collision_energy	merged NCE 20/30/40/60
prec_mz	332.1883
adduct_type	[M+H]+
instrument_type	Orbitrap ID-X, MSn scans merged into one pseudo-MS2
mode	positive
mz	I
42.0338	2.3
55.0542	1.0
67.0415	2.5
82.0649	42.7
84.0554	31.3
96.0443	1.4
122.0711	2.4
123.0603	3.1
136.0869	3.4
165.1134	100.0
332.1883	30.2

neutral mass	331.1808
candidate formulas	C17H22FN5O (+0.6 ppm), C17H30FNS2 (+2.0 ppm), C14H23F2N5O2 (-2.9 ppm), C12H22F5N5 (+4.5 ppm); 13 CHNOPSFCl formulas within 5 ppm
formula	C17H22FN5O
fragments	165.1134 C8H13N4+, 136.0869 C7H10N3+, 123.0603 C8H8F+, 84.0554 C3H6N3+, 82.0649 C5H8N+
smiles	Cc1nc(C2CCN(CC(=O)NCc3ccc(C)c(F)c3)C2)n[nH]1
